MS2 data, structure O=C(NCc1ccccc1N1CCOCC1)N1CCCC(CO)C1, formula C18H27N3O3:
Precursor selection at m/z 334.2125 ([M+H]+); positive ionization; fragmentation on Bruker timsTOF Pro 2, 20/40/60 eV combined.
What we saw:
91.055(7) [C7H7+],116.108(10) [C6H14NO+],118.066(18) [C8H8N+],120.082(10) [C8H10N+],131.074(7) [C9H9N+],
142.087(17) [C7H12NO2+],146.097(19) [C10H12N+],148.113(19) [C10H14N+],164.108(13) [C10H14NO+],176.108(99) [C11H14NO+],
219.114(100) [C12H15N2O2+],334.213(38) [C18H28N3O3+]
CCS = 177.8
